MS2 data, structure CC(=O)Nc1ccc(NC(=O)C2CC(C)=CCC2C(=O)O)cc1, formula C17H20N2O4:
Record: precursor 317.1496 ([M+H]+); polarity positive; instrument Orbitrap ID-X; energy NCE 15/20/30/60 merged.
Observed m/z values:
(67.0543,57) (93.0700,104) (95.0856,156) (107.0607,321) (109.0763,92)
(139.0752,48) (151.0865,999) (167.0703,42) (271.1443,225) (299.1390,916)
(317.1481,370)
